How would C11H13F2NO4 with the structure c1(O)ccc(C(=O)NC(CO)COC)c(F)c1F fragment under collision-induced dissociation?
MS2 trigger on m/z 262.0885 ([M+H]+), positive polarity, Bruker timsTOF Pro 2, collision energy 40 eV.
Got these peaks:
strong (>30%): 157.010 [C7H3F2O2+]
medium (5-30%): 101.020 [C5H3F2+] 129.015 [C6H3F2O+] 156.026 [C7H4F2NO+]
weak (<5%): 143.032 [C7H5F2O+]
CCS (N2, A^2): 151.8
